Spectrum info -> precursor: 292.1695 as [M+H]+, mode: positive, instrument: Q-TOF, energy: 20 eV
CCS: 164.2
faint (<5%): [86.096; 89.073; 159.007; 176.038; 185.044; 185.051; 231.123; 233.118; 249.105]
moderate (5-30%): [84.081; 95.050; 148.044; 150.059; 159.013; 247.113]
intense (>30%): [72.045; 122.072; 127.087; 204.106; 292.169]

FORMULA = C12H25N3O3S
SMILES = CC(C)CS(=O)(=O)N1CCC(NC(=O)N(C)C)CC1
